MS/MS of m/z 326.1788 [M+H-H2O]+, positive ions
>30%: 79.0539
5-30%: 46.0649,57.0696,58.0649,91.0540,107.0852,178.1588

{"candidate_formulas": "C17H29NO4S (+1.0 ppm), C18H25N5S (-2.9 ppm), C14H27F2NO6 (+4.2 ppm); 17 CHNOPSFCl formulas within 5 ppm", "formula": "C17H29NO4S", "fragments": "107.0852 C8H11+; 91.0540 C7H7+; 79.0539 C6H7+; 58.0649 C3H8N+; 57.0696 C4H9+", "diagnostic_ions": "57.0696 = butyl cation", "smiles": "CC(C)S(=O)(=O)CC(=O)N1CC(C)(C)OC2(CC3CCC2C3)C1", "instrument": "Orbitrap ID-X", "collision_energy": "NCE 60"}
